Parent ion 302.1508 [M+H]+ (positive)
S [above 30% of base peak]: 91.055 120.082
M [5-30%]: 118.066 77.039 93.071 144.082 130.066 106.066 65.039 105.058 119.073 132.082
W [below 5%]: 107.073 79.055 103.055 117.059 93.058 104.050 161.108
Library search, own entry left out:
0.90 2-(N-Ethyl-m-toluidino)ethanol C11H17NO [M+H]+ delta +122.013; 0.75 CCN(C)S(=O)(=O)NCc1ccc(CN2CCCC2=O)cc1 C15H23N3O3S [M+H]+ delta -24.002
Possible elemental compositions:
C11H22F3N3OS (-0.1 ppm), C16H19N3O3 (+2.9 ppm), C15H24ClNO3 (-3.1 ppm), C9H24FN5OS2 (+9.6 ppm); 30 CHNOPSFCl formulas within 10 ppm
Assigned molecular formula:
C16H19N3O3
Fragment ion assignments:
120.082 C8H10N+, 118.066 C8H8N+, 91.055 C7H7+
Are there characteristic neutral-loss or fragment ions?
77.039 = phenyl
Identify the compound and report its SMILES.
CCCc1nn(C2CCN(c3ccc(C)cc3)C2=O)c(=O)o1
Identified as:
3-[1-(4-methylphenyl)-2-oxopyrrolidin-3-yl]-5-propyl-2,3-dihydro-1,3,4-oxadiazol-2-one
MS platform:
Bruker timsTOF Pro 2
CE:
60 eV
Collision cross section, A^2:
172.8
